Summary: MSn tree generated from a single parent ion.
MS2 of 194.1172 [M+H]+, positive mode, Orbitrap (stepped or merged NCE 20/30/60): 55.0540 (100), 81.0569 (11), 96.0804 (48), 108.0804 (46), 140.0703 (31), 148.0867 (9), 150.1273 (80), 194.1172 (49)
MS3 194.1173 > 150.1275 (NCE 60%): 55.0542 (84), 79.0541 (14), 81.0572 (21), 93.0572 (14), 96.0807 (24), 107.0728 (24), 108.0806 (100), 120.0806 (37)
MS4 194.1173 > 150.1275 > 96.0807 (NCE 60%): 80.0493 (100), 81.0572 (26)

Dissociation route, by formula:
C11H16NO2+ -(CO2)-> C10H16N+ -(C4H6)-> C6H10N+
Proposed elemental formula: C11H15NO2. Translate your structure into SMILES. Cc1cc(C(=O)O)c(C)n1CC1CC1.
